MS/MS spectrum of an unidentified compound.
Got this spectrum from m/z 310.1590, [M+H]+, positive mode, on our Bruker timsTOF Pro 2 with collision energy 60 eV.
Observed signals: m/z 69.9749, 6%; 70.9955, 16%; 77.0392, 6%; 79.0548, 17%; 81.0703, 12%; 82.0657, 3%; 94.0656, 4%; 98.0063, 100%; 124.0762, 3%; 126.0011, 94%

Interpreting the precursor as [M+H]+ gives M = 310.1590 - 1.0073, i.e. 309.1517 Da.
formula_candidates=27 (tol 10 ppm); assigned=C15H23N3O2S; error=+2.0 ppm; rdbe=6
Proposed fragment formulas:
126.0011 C5H4NOS+, loss of C10H20N2O
124.0762 C7H10NO+, loss of C8H14N2OS
98.0063 C4H4NS+, loss of C11H20N2O2
94.0656 C6H8N+, loss of C9H16N2O2S
81.0703 C6H9+, loss of C9H15N3O2S
79.0548 C6H7+, loss of C9H17N3O2S
77.0392 C6H5+, loss of C9H19N3O2S
Identified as N-[2,2-dimethyl-3-(morpholin-4-yl)cyclobutyl]-5-methyl-1,2-thiazole-3-carboxamide (C15H23N3O2S); SMILES: C1COCCN1C1CC(NC(=O)c2cc(C)sn2)C1(C)C
